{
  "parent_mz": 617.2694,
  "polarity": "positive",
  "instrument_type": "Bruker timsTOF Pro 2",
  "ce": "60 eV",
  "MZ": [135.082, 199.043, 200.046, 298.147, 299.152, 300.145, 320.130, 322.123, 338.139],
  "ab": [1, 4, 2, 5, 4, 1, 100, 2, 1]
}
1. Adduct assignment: [2M+Na]+
2. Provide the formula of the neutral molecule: C15H23NO3S
3. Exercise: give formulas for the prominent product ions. 320.130 C15H23NNaO3S+, 199.043 C9H11O3S+
4. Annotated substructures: methoxy, sulfonamide, benzene ring
5. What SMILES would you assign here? COc1cc(C)c(C)cc1S(=O)(=O)N1CCCCCC1
6. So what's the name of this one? 1-(2-methoxy-4,5-dimethylbenzenesulfonyl)azepane
